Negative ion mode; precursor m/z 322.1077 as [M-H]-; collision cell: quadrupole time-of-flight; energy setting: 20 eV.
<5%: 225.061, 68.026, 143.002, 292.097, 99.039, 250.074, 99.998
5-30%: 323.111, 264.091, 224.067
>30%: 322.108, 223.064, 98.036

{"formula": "C14H18ClN5O2", "smiles": "C(=O)(NC1CCCCC1n1cc(CO)nn1)c1cc(Cl)c[nH]1", "name": "4-chloro-N-[(1S,2R)-2-[4-(hydroxymethyl)-1H-1,2,3-triazol-1-yl]cyclohexyl]-1H-pyrrole-2-carboxamide"}
